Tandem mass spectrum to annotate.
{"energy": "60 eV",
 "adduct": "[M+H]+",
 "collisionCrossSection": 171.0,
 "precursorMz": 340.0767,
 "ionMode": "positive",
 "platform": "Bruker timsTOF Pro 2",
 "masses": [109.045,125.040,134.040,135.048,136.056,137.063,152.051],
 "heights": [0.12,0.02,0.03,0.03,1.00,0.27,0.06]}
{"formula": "C14H14FN3O4S", "smiles": "CCOC(=O)c1cn[nH]c1S(=O)(=O)N1CCc2c(F)cccc21"}
